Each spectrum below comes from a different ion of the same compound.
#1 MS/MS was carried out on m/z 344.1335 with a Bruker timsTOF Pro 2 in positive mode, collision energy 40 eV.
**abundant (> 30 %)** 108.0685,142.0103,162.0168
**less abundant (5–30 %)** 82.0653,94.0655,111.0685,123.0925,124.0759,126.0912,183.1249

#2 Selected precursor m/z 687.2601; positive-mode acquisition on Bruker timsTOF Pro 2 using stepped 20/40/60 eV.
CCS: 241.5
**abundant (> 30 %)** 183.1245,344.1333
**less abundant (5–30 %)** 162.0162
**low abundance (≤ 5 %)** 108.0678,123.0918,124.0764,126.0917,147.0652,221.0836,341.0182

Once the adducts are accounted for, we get 343.1262 from 344.1335 as [M+H]+, 343.1264 from 687.2601 as [2M+H]+.
Question: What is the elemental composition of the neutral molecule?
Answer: C14H16F3N5O2
Question: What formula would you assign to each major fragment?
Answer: from the [2M+H]+ precursor, 344.1333 C14H17F3N5O2+, 183.1245 C8H15N4O+, 162.0162 C6H3F3NO+
Question: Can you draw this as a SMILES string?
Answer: COC1CN(C(=O)c2c[nH]c(C(F)(F)F)c2)CC1c1cn(C)nn1
